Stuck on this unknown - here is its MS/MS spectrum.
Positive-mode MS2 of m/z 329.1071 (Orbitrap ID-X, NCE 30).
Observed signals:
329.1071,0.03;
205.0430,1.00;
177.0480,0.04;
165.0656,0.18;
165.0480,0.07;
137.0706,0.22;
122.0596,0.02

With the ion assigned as [M+H]+, the free molecule has mass 329.1071 - 1.0073 = 328.0998.
Candidates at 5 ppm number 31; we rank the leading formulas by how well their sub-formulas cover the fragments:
C16H16N4O2S +1.3 ppm, 100%
C13H17FN4O3S -2.2 ppm, 100%
C15H18ClFN2O3 +2.5 ppm, 100%
Candidate C16H16N4O2S preferred (+1.3 ppm, RDBE 11); candidates such as C13H17FN4O3S achieve the same coverage only with more heteroatom kinds.
The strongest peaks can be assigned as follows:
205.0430 C10H9N2OS+, loss of C6H8N2O
177.0480 C9H9N2S+, loss of C7H8N2O2
165.0656 C8H9N2O2+, loss of C8H8N2S
165.0480 C8H9N2S+, loss of C8H8N2O2
137.0706 C7H9N2O+, loss of C9H8N2OS
Substructure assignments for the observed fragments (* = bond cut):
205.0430 *C(=O)CSc1nc2ccccc2n1C
177.0480 *CSc1nc2ccccc2n1C
165.0656 *CC(=O)NN=Cc1ccc(C)o1
165.0480 *Sc1nc2ccccc2n1C
It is 2-[(1-methyl-1H-benzimidazol-2-yl)sulfanyl]-N'-[(5-methyl-2-furyl)methylene]acetohydrazide, C16H16N4O2S; SMILES string Cc1ccc(C=NNC(=O)CSc2nc3ccccc3n2C)o1.
